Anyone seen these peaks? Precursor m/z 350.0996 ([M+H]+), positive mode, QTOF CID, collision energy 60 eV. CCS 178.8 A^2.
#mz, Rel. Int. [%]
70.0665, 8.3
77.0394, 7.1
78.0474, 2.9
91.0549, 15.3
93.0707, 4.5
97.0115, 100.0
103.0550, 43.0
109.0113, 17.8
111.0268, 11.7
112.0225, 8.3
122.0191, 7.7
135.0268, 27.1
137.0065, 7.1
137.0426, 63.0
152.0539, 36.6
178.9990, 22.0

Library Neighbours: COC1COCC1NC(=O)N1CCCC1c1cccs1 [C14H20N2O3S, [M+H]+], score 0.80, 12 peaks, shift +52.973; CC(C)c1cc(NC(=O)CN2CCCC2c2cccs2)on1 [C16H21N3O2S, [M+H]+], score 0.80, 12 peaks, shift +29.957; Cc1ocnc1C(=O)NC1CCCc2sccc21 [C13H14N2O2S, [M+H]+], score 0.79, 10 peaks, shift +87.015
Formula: C16H19N3O2S2
Precursor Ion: C16H20N3O2S2+
Fragments: 152.0539 C8H10NS+; 137.0426 C8H9S+; 135.0268 C8H7S+; 109.0113 C6H5S+; 97.0115 C5H5S+
Smiles: C(N)(=O)NC(CC(=O)N1CCCC1c1cccs1)c1cccs1
